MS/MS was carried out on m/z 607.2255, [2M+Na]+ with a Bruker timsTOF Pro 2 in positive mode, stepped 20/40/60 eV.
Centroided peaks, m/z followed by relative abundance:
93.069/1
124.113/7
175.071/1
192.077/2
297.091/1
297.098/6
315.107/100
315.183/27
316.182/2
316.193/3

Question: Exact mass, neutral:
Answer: 292.1172
Question: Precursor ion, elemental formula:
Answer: C26H32N8NaO8+
Question: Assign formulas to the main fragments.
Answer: 315.107 C13H16N4NaO4+
Question: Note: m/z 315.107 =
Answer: C13H16N4NaO4+
Question: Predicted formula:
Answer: C13H16N4O4
Question: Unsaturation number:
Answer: 8
Question: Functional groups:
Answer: ester; amide; alcohol; methoxy; pyrazole; pyrimidine
Question: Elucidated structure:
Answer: c1(C(=O)NC(CO)C(=O)OC)cnn2c(C)cc(C)nc12
